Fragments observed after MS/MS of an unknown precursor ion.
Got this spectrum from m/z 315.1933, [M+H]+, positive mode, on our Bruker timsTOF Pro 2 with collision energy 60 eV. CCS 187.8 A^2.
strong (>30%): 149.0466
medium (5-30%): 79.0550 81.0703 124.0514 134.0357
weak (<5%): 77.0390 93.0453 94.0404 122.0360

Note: [M+H]+ assumed; M = 315.1933 - 1.0073 = 314.1860 Da.
The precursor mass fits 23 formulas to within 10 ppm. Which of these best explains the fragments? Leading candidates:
C16H22N6O +1.6 ppm, 100%
C13H23FN6O2 -2.0 ppm, 100%
C16H30N2S2 +3.1 ppm, 85%
C11H22F4N6 +5.8 ppm, 86%
Coverage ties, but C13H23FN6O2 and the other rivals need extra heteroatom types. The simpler C16H22N6O is right (+1.6 ppm; RDBE 9).
The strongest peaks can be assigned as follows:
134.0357 C6H4N3O+, loss of C10H19N3
124.0514 C5H6N3O+, loss of C11H17N3
93.0453 C5H5N2+, loss of C11H18N4O
81.0703 C6H9+, loss of C10H14N6O
79.0550 C6H7+, loss of C10H16N6O
Rough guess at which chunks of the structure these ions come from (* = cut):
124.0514 *NC(=O)c1cnn(C)c1*
Formula C16H22N6O - structure Cn1ncc(C(=O)NC2CCCC(C3CC3)C2)c1-n1cnnc1.
